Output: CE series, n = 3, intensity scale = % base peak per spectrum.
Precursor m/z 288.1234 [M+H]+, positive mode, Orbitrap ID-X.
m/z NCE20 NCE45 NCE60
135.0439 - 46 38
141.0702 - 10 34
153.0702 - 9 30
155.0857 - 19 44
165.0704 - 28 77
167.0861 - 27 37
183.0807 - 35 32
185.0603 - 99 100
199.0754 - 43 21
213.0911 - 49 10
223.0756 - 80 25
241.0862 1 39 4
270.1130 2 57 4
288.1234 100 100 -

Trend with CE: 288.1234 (C16H18NO4+) dominant early, 185.0603 (C12H9O2+) dominant late.
FRAGMENTS: 270.1130 C16H16NO3+, 241.0862 C15H13O3+, 223.0756 C15H11O2+, 213.0911 C14H13O2+, 199.0754 C13H11O2+, 185.0603 C12H9O2+, 183.0807 C13H11O+, 167.0861 C13H11+
FORMULA: C16H17NO4
SMILES: OC1C=C2C3CN(Cc4cc5c(cc43)OCO5)C2CC1O
NAME: Hippagine
MAIN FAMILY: Amaryllidaceae
